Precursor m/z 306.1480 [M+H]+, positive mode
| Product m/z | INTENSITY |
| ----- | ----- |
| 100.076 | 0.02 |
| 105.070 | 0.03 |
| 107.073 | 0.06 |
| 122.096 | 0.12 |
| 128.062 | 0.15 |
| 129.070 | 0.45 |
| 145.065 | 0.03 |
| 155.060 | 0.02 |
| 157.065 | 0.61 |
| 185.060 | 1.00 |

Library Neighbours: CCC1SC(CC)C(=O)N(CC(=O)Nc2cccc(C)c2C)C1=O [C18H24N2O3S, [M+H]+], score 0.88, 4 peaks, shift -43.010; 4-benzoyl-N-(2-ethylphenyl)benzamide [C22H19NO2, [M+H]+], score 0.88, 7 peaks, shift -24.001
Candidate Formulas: C15H20ClN5 (0.0 ppm), C20H19NO2 (-2.8 ppm), C12H21ClFN5O (-3.7 ppm); 13 CHNOPSFCl formulas within 5 ppm
Formula: C20H19NO2
Rdbe: 12
Smiles: Cc1ccc(C)c(NC(=O)C2=Cc3ccc(C)cc3OC=C2)c1
Instrument: Orbitrap ID-X
Collision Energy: NCE 60
